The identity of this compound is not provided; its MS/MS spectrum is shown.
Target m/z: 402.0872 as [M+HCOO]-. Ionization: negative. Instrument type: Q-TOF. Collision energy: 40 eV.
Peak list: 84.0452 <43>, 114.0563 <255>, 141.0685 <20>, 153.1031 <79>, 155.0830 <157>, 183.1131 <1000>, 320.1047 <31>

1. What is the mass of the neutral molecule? 357.0914
2. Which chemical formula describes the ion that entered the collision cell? C16H21ClN3O5S-
3. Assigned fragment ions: 320.1047 C15H18N3O3S-, 183.1131 C9H15N2O2-, 155.0830 C7H11N2O2-, 153.1031 C8H13N2O-, 114.0563 C5H8NO2-, 84.0452 C4H6NO-
4. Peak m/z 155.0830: C7H11N2O2-
5. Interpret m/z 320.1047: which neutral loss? CH3ClO2
6. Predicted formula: C15H20ClN3O3S
7. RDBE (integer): 7
8. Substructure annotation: amide; urea; piperazine; thiophene; aryl chloride
9. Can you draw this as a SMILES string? O=C(NCc1ccc(Cl)s1)N1CCN(C(=O)C2CCCO2)CC1
